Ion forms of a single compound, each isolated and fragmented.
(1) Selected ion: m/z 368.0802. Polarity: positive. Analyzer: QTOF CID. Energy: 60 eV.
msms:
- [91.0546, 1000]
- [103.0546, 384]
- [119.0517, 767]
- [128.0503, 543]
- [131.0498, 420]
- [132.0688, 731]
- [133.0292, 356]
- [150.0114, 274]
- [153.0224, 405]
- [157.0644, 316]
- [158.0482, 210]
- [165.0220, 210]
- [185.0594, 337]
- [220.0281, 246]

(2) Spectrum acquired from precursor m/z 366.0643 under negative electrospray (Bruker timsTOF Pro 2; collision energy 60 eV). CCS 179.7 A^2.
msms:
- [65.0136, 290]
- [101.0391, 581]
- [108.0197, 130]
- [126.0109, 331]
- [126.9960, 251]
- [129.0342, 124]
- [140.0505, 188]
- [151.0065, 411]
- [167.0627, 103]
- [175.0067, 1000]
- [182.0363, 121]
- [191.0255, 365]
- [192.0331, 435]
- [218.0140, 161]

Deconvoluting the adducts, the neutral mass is 367.0729 from 368.0802 as [M+H]+; 367.0716 from 366.0643 as [M-H]-.
1. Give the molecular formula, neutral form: C19H14ClN3O3
2. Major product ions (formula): from the [M+H]+ precursor, 131.0498 C9H7O+; 128.0503 C9H6N+; 119.0517 C8H7O+; 103.0546 C8H7+; 91.0546 C7H7+
3. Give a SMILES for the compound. O=C1OC(C(=O)Nc2ccnn2-c2ccc(Cl)cc2)Cc2ccccc21
4. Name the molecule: N-[1-(4-chlorophenyl)-1H-pyrazol-5-yl]-1-oxo-3,4-dihydro-1H-2-benzopyran-3-carboxamide
